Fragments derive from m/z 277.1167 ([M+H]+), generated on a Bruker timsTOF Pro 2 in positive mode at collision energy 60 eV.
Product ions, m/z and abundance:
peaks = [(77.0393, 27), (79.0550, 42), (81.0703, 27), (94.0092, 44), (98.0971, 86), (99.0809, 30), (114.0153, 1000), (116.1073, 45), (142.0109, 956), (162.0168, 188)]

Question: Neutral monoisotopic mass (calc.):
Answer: 276.1086
Question: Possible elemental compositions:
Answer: C12H15F3N2O2 (+3.1 ppm), C10H20N4OS2 (+5.7 ppm), C9H16N4O6 (+8.8 ppm); 22 CHNOPSFCl formulas within 10 ppm
Question: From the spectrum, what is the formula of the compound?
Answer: C12H15F3N2O2
Question: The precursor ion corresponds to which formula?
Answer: C12H16F3N2O2+
Question: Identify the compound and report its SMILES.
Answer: O=C(NCCC1CCOC1)c1ccc(C(F)(F)F)[nH]1
